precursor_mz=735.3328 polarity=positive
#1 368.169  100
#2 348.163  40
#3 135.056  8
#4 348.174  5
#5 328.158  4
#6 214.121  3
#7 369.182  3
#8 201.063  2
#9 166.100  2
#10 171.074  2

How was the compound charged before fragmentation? [2M+H]+. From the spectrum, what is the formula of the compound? C17H20F3N5O. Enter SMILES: Cc1ccncc1NC(=O)N(C)CC1CCc2nc(C(F)(F)F)cn2C1. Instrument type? Bruker timsTOF Pro 2. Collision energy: 20/40/60 eV combined. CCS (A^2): 244.1.
